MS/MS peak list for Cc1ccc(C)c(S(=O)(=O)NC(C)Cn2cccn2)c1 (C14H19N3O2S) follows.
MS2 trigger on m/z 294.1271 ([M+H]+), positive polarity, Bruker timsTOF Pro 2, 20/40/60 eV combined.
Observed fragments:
69.0453:4[C3H5N2+] 77.0390:27[C6H5+] 79.0547:23 81.0452:5[C4H5N2+] 91.0549:2[C7H7+] 103.0546:18[C8H7+] 105.0703:100[C8H9+] 108.0563:9[C5H6N3+] 109.0765:6[C6H9N2+] 122.0719:4[C6H8N3+] 123.0796:15 169.0326:20[C8H9O2S+] 188.0491:3[C6H10N3O2S+] 226.0903:18[C11H16NO2S+] 294.1281:49[C14H20N3O2S+]
Ion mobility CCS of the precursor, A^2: 164.3
